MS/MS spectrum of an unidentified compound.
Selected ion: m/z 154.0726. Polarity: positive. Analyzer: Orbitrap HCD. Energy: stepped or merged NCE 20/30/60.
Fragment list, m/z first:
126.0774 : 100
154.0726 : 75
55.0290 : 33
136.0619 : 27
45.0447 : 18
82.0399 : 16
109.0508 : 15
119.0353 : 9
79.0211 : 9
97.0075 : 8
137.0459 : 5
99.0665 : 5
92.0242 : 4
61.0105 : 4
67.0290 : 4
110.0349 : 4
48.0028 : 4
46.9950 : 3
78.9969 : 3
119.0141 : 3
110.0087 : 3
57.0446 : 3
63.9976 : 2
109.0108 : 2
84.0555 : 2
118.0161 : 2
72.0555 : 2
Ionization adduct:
[M+H]+
Neutral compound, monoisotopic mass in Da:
153.0651
Which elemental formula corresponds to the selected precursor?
C5H8N5O+
Fragmentation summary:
136.0619 C5H6N5+; 126.0774 C4H8N5+; 109.0508 C4H5N4+
Composition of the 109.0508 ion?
C4H5N4+
Which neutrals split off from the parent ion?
H2O (water) to 136.0619; CO (carbon monoxide) to 126.0774; CH3NO (formamide (or NH3 + CO)) to 109.0508
From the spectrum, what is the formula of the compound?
C5H7N5O
Calc. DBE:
5
Compound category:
Diazines / Pyrimidines and pyrimidine derivatives
Q: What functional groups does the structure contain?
aniline nitrogen; pyrimidine
Annotation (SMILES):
Nc1ncnc(N)c1NC=O
